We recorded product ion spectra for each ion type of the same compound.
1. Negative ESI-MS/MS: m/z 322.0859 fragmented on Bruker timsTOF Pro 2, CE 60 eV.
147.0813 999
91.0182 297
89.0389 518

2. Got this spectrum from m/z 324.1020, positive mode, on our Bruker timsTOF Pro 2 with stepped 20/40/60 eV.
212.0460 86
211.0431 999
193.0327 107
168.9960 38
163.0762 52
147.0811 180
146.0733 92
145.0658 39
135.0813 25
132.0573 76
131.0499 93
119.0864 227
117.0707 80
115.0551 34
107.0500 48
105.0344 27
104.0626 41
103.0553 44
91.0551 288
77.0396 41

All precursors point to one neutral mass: 323.0932 from 322.0859 as [M-H]-; 323.0947 from 324.1020 as [M+H]+.
Which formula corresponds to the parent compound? C14H17N3O4S. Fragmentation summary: from the [M-H]- precursor, 147.0813 C10H11O-, 91.0182 C6H3O-, 89.0389 C7H5-. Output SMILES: CCc1nc(NS(=O)(=O)c2cccc3c2OC(C)(C)C3)no1.
